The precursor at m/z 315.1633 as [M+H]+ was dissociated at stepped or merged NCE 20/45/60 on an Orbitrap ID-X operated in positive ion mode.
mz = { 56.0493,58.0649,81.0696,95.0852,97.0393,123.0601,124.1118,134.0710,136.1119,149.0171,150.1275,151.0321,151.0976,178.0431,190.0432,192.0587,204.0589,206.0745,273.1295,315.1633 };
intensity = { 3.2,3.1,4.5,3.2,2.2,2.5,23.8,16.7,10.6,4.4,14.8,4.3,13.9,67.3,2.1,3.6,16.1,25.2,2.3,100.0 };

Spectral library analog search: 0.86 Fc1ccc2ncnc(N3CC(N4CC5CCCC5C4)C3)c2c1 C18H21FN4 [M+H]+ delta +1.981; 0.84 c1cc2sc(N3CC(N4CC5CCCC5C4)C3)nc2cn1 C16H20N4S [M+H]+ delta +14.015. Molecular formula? C17H22N4S. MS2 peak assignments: 206.0745 C10H12N3S+, 204.0589 C10H10N3S+, 178.0431 C8H8N3S+, 150.1275 C10H16N+, 149.0171 C7H5N2S+, 136.1119 C9H14N+, 124.1118 C8H14N+, 81.0696 C6H9+. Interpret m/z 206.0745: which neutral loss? C7H11N. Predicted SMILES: Cc1csc2c(N3CC(N4CC5CCCC5C4)C3)ncnc12.
